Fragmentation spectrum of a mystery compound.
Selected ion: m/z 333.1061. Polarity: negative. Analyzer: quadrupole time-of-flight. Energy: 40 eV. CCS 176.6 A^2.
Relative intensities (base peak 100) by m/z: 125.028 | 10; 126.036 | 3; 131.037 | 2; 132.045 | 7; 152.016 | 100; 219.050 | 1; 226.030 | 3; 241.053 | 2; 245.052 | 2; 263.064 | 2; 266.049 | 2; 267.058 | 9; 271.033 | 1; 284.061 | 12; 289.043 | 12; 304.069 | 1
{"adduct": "[M-H]-", "formula": "C17H16F2N2O3", "smiles": "CCOc1ccc(F)cc1NC(=O)c1ccc(F)c(NC(C)=O)c1", "name": "3-acetamido-N-(2-ethoxy-5-fluorophenyl)-4-fluorobenzamide"}
